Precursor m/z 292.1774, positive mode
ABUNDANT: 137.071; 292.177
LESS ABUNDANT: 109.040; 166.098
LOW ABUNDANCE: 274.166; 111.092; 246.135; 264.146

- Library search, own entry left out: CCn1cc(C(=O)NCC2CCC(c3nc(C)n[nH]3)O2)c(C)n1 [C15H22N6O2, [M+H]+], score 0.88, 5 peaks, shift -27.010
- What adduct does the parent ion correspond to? [M+H]+
- Molecular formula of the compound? C14H21N5O2
- Structure, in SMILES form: CCn1nc(C)cc1C(=O)NCc1noc(C(C)(C)C)n1
- Instrument: Bruker timsTOF Pro 2
- Collision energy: 20 eV
- Collision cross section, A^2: 181.8
